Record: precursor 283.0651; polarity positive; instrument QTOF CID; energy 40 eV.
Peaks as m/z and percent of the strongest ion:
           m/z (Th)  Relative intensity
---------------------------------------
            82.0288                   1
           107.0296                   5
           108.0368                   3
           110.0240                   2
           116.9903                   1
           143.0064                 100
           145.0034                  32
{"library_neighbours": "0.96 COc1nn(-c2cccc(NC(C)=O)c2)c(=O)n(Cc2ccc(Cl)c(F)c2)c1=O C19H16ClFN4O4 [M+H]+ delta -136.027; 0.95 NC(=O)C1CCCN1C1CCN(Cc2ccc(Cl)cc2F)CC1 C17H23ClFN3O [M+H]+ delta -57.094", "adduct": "[M+H]+", "formula": "C13H12ClFN2O2", "smiles": "Cc1cc(C(=O)N(C)Cc2c(F)cccc2Cl)on1", "name": "N-[(2-chloro-6-fluorophenyl)methyl]-N,3-dimethyl-1,2-oxazole-5-carboxamide"}
